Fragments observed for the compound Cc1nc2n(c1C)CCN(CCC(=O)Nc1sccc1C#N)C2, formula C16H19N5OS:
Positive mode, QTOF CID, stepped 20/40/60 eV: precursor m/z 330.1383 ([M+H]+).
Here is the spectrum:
|| m/z (Th) || rel_int ||
|| 70.0651 || 3 ||
|| 82.0653 || 3 ||
|| 96.0808 || 2 ||
|| 109.0765 || 12 ||
|| 110.0767 || 9 ||
|| 111.0921 || 12 ||
|| 121.0761 || 4 ||
|| 123.0921 || 19 ||
|| 135.0919 || 6 ||
|| 137.1080 || 4 ||
|| 147.0921 || 3 ||
|| 150.1028 || 6 ||
|| 151.1085 || 4 ||
|| 164.1189 || 29 ||
|| 180.1503 || 7 ||
|| 330.1394 || 100 ||
